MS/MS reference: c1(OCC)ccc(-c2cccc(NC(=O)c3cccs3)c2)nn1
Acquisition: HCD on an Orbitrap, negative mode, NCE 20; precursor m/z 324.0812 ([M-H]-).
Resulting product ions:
Strong, above 30% of base peak: 324.0803 [C17H14N3O2S-], 82.9955 [C4H3S-]
Medium, 5-30%: 240.0770 [C13H10N3O2-], 214.0977 [C12H12N3O-], 212.0457 [C11H6N3O2-]
Weak, below 5%: 212.0708
